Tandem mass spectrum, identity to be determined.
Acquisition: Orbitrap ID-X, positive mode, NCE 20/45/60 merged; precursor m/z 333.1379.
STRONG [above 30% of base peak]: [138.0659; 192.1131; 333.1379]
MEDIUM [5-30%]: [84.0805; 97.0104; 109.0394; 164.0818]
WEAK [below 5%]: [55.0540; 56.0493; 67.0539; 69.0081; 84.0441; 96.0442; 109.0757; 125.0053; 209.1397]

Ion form [M+H]+; neutral M computed as 333.1379 - 1.0073 = 332.1306.
Only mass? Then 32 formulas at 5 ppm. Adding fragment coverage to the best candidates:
C16H20N4O2S -0.2 ppm, 100%
C13H21FN4O3S -3.7 ppm, 100%
C9H17FN10OS +4.4 ppm, 100%
Rather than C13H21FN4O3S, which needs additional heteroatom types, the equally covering C16H20N4O2S is selected (-0.2 ppm, RDBE 9).
Assign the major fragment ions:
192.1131 C10H14N3O+, loss of C6H7NOS
164.0818 C8H10N3O+, loss of C8H11NOS
138.0659 C6H8N3O+, loss of C10H13NOS
109.0394 C5H5N2O+, loss of C11H16N2OS
97.0104 C5H5S+, loss of C11H16N4O2
96.0442 C5H6NO+, loss of C11H15N3OS
84.0805 C5H10N+, loss of C11H11N3O2S; tetrahydropyridinium (piperidine type)
84.0441 C4H6NO+, loss of C12H15N3OS
56.0493 C3H6N+, loss of C13H15N3O2S
Fragments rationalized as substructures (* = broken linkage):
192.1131 *C1CCN(c2nc(=O)cc(C)[nH]2)CC1
109.0394 *c1nc(=O)cc(C)[nH]1
97.0104 *Cc1cccs1
84.0805 *C1CCN(*)CC1
Compound: Cc1cc(=O)nc(N2CCC(NC(=O)Cc3cccs3)CC2)[nH]1; Formula: C16H20N4O2S
